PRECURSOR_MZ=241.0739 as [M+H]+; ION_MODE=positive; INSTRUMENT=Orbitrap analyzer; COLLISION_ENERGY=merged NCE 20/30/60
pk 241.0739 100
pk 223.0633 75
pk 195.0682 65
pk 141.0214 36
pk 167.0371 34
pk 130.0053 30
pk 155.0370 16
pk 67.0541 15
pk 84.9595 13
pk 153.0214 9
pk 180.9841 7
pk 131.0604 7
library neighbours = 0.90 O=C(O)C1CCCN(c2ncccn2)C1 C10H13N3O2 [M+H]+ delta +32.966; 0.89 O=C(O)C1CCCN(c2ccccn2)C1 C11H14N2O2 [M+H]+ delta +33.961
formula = C11H13ClN2O2
neutral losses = H2O (water) to 223.0633; CH2O2 (formic acid (or H2O + CO)) to 195.0682
smiles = O=C(O)C1CCCN(c2ncccc2Cl)C1
name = 1-(3-chloropyridin-2-yl)piperidine-3-carboxylic acid
